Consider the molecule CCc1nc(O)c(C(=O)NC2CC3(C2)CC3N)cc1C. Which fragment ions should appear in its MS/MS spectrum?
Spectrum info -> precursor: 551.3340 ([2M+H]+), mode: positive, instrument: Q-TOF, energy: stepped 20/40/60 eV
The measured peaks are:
96.0814: 28 C6H10N+
164.0713: 88 C9H10NO2+
181.0973: 19 C9H13N2O2+
221.1279: 11 C12H17N2O2+
247.1423: 2 C14H19N2O2+
276.1715: 100 C15H22N3O2+
